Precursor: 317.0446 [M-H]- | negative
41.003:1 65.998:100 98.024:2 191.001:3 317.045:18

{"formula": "C14H11ClN4O3", "fragments": "65.998 C3NO-", "smiles": "COc1cc(C(=O)Nc2cnn(-c3ccccc3Cl)c2)on1", "instrument": "Orbitrap ID-X", "collision_energy": "merged NCE 20/30/60"}
